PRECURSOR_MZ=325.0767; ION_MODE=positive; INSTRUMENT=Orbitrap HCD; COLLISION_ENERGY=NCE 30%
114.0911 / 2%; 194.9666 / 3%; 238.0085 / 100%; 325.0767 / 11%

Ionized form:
[M+H]+
What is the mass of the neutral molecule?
324.0699
Formulas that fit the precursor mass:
C15H17ClN2O2S (-1.6 ppm), C12H15ClF2N2O4 (+1.8 ppm), C24H8N2 (+2.1 ppm), C16H18ClO3P (+3.7 ppm); 48 CHNOPSFCl formulas within 5 ppm
What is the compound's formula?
C15H17ClN2O2S
Canonical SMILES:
O=C(NCCN1CCOCC1)c1sc2ccccc2c1Cl
